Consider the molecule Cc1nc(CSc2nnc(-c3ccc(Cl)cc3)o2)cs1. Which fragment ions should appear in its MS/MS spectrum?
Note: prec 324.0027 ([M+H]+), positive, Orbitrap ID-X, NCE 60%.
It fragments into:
44.979   11, 70.995   100, 112.021   70, 130.032   11
